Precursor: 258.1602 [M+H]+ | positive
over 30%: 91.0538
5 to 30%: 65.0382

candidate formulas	C15H19N3O (+0.4 ppm), C7H21ClFN7 (-0.7 ppm), C12H20FN3O2 (-4.0 ppm)
formula	C15H19N3O
fragments	91.0538 C7H7+
diagnostic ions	91.0538 = benzyl/tropylium
smiles	c1ccc(CNc2nnc(CC3CCCC3)o2)cc1
instrument	Orbitrap ID-X
collision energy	NCE 60%
